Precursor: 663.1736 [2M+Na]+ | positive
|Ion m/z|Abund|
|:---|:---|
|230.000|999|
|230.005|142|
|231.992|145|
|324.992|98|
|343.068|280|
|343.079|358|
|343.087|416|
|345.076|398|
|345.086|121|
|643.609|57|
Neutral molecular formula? C16H17ClN2O3. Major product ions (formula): 230.000 C12H5ClNO2+. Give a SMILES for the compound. COC1CC(CO)N(C(=O)c2ccc3ccc(Cl)cc3n2)C1. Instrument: Bruker timsTOF Pro 2. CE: 60 eV. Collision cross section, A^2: 235.2.
